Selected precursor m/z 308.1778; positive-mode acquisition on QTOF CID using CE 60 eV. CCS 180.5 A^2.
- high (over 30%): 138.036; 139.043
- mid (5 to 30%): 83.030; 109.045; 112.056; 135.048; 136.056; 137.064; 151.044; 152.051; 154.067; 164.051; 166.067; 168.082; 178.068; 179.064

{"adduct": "[M+H]+", "candidate_formulas": "C16H22FN3O2 (+3.0 ppm), C11H23ClFN7 (+5.8 ppm), C11H22F5N3O (+7.2 ppm); 17 CHNOPSFCl formulas within 10 ppm", "formula": "C16H22FN3O2", "precursor_ion": "C16H23FN3O2+", "fragments": "168.082 C9H11FNO+; 151.044 C8H6FNO+; 139.043 C7H6FNO+; 138.036 C7H5FNO+; 136.056 C8H7FN+", "diagnostic_ions": "109.045 = fluorobenzyl", "smiles": "COc1cc(F)ccc1N1CCN(C(=O)C2CCNC2)CC1", "name": "1-(4-fluoro-2-methoxyphenyl)-4-(pyrrolidine-3-carbonyl)piperazine"}
